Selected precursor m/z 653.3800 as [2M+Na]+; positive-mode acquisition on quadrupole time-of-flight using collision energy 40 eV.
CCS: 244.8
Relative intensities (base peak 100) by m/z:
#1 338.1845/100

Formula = C18H25N3O2
Precursor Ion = C36H50N6NaO4+
Fragments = 338.1845 C18H25N3NaO2+
Rdbe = 8
